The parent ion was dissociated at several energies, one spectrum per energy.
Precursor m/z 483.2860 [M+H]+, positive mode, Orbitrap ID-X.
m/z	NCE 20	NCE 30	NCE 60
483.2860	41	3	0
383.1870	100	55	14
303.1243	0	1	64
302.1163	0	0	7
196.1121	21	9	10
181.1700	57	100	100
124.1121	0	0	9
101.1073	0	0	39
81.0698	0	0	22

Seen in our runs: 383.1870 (C24H23N4O+) tops the low-energy scan, 181.1700 (C11H21N2+) tops the high-energy scan.
1. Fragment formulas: 383.1870 C24H23N4O+, 303.1243 C18H15N4O+, 181.1700 C11H21N2+, 101.1073 C5H13N2+, 81.0698 C6H9+
2. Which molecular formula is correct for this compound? C29H34N6O
3. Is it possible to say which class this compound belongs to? Benzene and substituted derivatives / Diphenylethers
4. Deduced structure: CN1CCN(C2CCC(n3cc(-c4ccc(Oc5ccccc5)cc4)c4c(N)ncnc43)CC2)CC1
